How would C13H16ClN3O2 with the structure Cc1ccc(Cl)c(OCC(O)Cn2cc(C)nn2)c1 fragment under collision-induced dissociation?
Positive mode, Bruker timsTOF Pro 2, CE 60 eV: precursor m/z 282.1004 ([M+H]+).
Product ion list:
145.066 66 C10H9O+
131.049 69 C9H7O+
128.062 12 C10H8+
125.016 28 C7H6Cl+
117.070 36 C9H9+
116.062 23 C9H8+
115.055 100 C9H7+
103.054 25 C8H7+
102.047 13 C8H6+
99.000 16 C5H4Cl+
96.056 14 C4H6N3+
91.055 93 C7H7+
89.039 38 C7H5+
84.056 73 C3H6N3+
77.039 13 C6H5+
Collision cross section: 160.6
